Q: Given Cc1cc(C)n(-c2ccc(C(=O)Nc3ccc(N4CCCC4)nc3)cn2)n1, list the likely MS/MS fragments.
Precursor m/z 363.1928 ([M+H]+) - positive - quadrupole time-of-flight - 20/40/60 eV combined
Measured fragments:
(363.1935 1000);(361.1771 84);(322.1547 40);(321.1458 124);(200.0823 217);(190.0982 22);(173.0936 38);(172.0844 21);(162.1027 21);(148.0515 21);(136.0997 24);(132.0681 21);(131.0627 32);(95.0607 122)
